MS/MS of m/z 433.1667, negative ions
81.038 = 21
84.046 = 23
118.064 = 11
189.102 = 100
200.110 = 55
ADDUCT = [M-H]-
FORMULA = C26H27ClN2O2
FRAGMENTS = 189.102 C11H13N2O-; 84.046 C4H6NO-
SMILES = O=C(NC1CCN(Cc2ccccc2)CC1CO)c1cc(-c2ccccc2)ccc1Cl
INSTRUMENT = Bruker timsTOF Pro 2
COLLISION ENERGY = 40 eV
CCS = 218.5
